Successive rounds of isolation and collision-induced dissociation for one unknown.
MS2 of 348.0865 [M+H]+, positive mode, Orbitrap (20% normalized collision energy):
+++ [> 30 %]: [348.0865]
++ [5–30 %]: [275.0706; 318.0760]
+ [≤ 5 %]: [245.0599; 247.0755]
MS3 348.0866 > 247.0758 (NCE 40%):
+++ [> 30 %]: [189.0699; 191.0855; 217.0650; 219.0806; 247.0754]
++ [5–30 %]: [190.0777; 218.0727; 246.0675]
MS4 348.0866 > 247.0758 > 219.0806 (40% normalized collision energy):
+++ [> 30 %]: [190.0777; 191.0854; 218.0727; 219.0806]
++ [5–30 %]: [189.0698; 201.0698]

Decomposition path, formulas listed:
C20H14NO5+ -(C3H3NO3)-> C17H11O2+ -(CO)-> C16H11O+
{"formula": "C20H13NO5", "smiles": "O=C1NCc2c1cc1ccc3c(c1c2-c1ccc2c(c1)OCO2)OCO3", "name": "Helioxanthin derivative 5-4-2"}
